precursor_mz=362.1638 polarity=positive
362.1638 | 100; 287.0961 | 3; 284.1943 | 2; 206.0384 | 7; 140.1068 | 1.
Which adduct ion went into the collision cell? [M+H]+. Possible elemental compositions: C17H23N5O2S (-2.0 ppm), C19H24ClN3O2 (+2.3 ppm), C18H29Cl2NO2 (-2.8 ppm), C9H22ClF2N9O2 (+3.4 ppm); 33 CHNOPSFCl formulas within 5 ppm. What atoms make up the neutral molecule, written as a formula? C17H23N5O2S. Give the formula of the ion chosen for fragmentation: C17H24N5O2S+. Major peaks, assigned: 287.0961 C14H15N4OS+, 206.0384 C9H8N3OS+. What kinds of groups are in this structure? amide, tertiary amine, piperidine, morpholine, pyrazole, thiazole. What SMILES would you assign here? CCc1csc(-n2cc(C(=O)N3CCC4OCCN(C)C4C3)cn2)n1. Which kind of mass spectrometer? Orbitrap ID-X. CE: NCE 15%.
